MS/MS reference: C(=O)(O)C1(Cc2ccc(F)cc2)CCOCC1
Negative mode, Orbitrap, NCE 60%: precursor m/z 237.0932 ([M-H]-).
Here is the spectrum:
95.030 494
146.053 127
159.061 203
161.076 999
163.092 130
